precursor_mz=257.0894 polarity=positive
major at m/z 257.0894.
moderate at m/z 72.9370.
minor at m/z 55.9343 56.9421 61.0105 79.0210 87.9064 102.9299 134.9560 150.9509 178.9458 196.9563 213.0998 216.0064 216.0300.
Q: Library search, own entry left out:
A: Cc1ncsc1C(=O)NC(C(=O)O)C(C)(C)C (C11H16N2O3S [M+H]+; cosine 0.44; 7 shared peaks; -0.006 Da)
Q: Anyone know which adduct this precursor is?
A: [M+Na]+
Q: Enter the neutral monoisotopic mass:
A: 234.1004
Q: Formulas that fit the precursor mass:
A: C10H16F2N2S (-0.2 ppm), C12H14N2O3 (-1.1 ppm), C7H15ClN6O (+2.5 ppm), C6H15N6O2P (+3.3 ppm), C7H14F4N2O2 (+4.4 ppm)
Q: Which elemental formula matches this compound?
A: C12H14N2O3
Q: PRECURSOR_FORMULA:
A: C12H14N2NaO3+
Q: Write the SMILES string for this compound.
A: CC1(NC(=O)c2cccc(C(=O)O)n2)CCC1
Q: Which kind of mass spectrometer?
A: Orbitrap ID-X, MSn scans merged into one pseudo-MS2
Q: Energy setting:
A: merged NCE 20/30/40/60
